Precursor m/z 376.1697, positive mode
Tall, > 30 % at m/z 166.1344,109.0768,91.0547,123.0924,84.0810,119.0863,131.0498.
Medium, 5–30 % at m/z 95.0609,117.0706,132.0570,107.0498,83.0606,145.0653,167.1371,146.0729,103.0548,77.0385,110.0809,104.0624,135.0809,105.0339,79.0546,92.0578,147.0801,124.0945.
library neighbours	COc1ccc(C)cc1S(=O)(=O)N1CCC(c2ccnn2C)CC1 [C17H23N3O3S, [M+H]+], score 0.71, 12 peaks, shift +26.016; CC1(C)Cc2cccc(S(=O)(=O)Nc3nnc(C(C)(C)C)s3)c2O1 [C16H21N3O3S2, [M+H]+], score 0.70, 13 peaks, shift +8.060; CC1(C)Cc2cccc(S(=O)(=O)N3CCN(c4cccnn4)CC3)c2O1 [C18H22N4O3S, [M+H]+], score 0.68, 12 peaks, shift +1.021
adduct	[M+H]+
neutral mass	375.1617
candidate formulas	C12H25N9OS2 (+0.2 ppm), C17H19F2N7O (+1.4 ppm), C19H25N3O3S (+2.0 ppm); 81 CHNOPSFCl formulas within 10 ppm
formula	C19H25N3O3S
rdbe	9
smiles	Cn1nccc1C1CCN(S(=O)(=O)c2cccc3c2OC(C)(C)C3)CC1
instrument	Bruker timsTOF Pro 2
collision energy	60 eV
ccs	194.4
